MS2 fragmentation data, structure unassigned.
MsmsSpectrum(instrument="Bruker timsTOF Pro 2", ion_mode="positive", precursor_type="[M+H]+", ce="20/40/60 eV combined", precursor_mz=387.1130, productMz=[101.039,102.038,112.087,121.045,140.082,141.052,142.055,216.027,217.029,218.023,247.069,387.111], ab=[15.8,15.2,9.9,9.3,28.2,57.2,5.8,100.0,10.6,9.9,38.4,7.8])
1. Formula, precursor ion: C16H21F2N4OS2+
2. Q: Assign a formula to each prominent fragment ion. 247.069 C8H15N4OS2+, 216.027 C7H10N3OS2+, 121.045 C8H6F+, 102.038 C4H8NS+, 101.039 C8H5+
3. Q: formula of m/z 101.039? C8H5+
4. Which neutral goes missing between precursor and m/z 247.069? C8H6F2
5. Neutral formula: C16H20F2N4OS2
6. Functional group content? amide, thioether, benzene ring, aryl fluoride
7. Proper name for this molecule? N-[1-(3,4-difluorophenyl)ethyl]-N-methyl-2-{[5-(propylamino)-1,3,4-thiadiazol-2-yl]sulfanyl}acetamide
8. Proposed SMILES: Fc1cc(C(C)N(C)C(=O)CSc2nnc(NCCC)s2)ccc1F
